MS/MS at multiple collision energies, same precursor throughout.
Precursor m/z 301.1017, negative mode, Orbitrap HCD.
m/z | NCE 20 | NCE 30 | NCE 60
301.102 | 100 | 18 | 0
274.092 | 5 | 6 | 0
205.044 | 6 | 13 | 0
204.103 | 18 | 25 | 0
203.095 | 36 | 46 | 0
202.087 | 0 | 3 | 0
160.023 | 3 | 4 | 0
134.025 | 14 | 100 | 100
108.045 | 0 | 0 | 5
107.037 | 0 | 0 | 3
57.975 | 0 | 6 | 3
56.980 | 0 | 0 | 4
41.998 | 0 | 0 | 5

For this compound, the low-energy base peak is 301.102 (C16H17N2O2S-) and the high-energy base peak is 134.025 (C7H4NO2-).
Question: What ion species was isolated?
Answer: [M-H]-
Question: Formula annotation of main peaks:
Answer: 205.044 C10H9N2OS-; 204.103 C12H14NO2-; 203.095 C12H13NO2-; 134.025 C7H4NO2-
Question: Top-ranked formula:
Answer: C16H18N2O2S
Question: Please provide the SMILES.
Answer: O=C(Nc1cccc(OCc2cscn2)c1)C1CCCC1
